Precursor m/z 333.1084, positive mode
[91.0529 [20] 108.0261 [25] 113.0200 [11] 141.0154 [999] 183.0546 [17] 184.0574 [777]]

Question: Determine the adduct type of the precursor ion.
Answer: [M+H]+
Question: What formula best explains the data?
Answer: C14H18F2N2O3S
Question: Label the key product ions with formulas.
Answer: 184.0574 C9H8F2NO+, 141.0154 C7H3F2O+
Question: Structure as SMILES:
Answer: CC1CC(S(=O)(=O)NCCNC(=O)c2c(F)cccc2F)C1
Question: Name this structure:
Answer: 2,6-difluoro-N-[2-(3-methylcyclobutanesulfonamido)ethyl]benzamide
Question: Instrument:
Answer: Bruker timsTOF Pro 2
Question: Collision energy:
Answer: 40 eV
Question: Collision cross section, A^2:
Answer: 171.1
